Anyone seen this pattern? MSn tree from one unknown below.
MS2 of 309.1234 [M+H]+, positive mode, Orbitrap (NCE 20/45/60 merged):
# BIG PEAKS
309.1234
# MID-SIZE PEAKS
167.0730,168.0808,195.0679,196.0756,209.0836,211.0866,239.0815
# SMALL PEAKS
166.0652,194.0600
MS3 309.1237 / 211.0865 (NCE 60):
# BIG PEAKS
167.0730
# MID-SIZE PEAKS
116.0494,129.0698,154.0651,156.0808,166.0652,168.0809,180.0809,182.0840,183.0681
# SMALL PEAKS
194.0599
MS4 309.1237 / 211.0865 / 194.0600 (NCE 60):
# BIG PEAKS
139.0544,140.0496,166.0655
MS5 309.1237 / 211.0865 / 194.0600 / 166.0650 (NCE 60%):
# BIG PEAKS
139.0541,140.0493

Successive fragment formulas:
C18H17N2O3+, minus C5H6O2 gives C13H11N2O+, minus H3N gives C13H8NO+, minus CO gives C12H8N+
FORMULA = C18H16N2O3
SMILES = c1(-c2cc(C(=O)NC3CCOC3)c3ccccc3n2)ccco1
